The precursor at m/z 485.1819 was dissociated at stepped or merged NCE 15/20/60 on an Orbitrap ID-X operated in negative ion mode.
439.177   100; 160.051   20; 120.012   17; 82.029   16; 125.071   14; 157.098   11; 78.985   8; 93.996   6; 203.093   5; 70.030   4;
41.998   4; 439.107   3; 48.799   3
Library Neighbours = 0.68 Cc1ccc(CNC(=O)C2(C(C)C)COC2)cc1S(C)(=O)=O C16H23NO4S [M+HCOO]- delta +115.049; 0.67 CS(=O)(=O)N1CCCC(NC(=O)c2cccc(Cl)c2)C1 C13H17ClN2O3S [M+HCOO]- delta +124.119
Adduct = [M+HCOO]-
Candidate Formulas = C18H28N6O5S (-1.1 ppm), C21H32F4OS2 (+1.4 ppm), C20H38Cl2N2S2 (-3.7 ppm), C11H25F5N10OS (-3.8 ppm); 94 CHNOPSFCl formulas within 5 ppm
Formula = C18H28N6O5S
Fragments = 439.177 C18H27N6O5S-, 157.098 C7H13N2O2-, 120.012 C3H6NO2S-, 82.029 C4H4NO-, 78.985 CH3O2S-
Rdbe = 8
Groups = lactam, methoxy, sulfonamide, urea, pyridine, piperazine
Smiles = COCCN1CCN(C(=O)Nc2ccc(N3CCN(S(C)(=O)=O)CC3)nc2)CC1=O
